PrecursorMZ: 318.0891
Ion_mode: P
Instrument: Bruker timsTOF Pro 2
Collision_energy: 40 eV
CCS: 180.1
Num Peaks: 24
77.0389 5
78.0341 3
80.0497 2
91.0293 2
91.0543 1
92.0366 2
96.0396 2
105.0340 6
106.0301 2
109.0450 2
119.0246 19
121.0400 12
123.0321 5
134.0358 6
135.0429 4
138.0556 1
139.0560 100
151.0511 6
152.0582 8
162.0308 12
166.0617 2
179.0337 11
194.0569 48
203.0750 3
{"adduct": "[M+H]+", "formula": "C15H12FN3O4", "diagnostic_ions": "77.0389 = phenyl", "groups": "ester; methoxy; benzene ring; pyridine; aryl fluoride", "smiles": "COc1ccc(COC(=O)c2ccc3n[nH]c(=O)n3c2)cc1F"}
